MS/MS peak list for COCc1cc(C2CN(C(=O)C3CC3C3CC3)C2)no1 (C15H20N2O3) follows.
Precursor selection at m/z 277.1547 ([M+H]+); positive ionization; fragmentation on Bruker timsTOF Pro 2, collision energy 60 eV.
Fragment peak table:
79.054; 100 = C6H7+
77.039; 55 = C6H5+
81.070; 53 = C6H9+
80.050; 17 = C5H6N+
140.071; 9 = C7H10NO2+
66.047; 4 = C5H6+
95.061; 4 = C5H7N2+
108.046; 3 = C6H6NO+
65.038; 3 = C5H5+
92.050; 2 = C6H6N+
